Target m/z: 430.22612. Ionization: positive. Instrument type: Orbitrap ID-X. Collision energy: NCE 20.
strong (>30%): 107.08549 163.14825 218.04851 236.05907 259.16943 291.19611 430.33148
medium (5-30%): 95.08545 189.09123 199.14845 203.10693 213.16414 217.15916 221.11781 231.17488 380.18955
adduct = [M+H]+
formula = C21H35NO6S
groups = carboxylic acid; lactone; alcohol; methoxy; primary amine; thioether
smiles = COC1C=CC(C)(O)C(SCC(N)C(=O)O)CC(=O)OC(C)C(C)CCC=C1C
